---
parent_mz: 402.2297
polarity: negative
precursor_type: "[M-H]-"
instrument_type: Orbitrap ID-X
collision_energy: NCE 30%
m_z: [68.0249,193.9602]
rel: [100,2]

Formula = C24H29N5O
Fragments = 68.0249 C2H2N3-
Smiles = C(c1ccccc1C(=O)NCC(c1ccccc1)N1CCC(C)CC1)n1cncn1
